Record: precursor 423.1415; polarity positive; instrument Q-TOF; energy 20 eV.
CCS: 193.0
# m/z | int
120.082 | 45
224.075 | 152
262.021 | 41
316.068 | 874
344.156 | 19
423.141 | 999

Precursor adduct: [M+H]+
Best-matching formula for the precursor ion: C20H27N2O4S2+
Peak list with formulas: 316.068 C13H18NO4S2+, 262.021 C9H12NO4S2+, 224.075 C11H14NO2S+, 120.082 C8H10N+
Proposed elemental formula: C20H26N2O4S2
Compute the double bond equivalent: 9
Structure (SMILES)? CN(CC1CCCN1c1ccc(S(C)(=O)=O)cc1S(C)(=O)=O)c1ccccc1
